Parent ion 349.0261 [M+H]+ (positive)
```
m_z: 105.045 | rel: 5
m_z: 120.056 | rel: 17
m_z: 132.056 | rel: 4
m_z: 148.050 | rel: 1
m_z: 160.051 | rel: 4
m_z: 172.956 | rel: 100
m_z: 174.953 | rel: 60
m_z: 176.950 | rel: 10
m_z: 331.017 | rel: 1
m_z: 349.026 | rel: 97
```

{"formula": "C15H10Cl2N4O2", "precursor_ion": "C15H11Cl2N4O2+", "fragments": "172.956 C7H3Cl2O+, 160.051 C8H6N3O+, 132.056 C7H6N3+, 120.056 C6H6N3+", "rdbe": "12", "smiles": "O=C(NCc1nc(-c2ccccn2)no1)c1ccc(Cl)c(Cl)c1", "instrument": "Bruker timsTOF Pro 2", "collision_energy": "20 eV", "ccs": "185.8"}
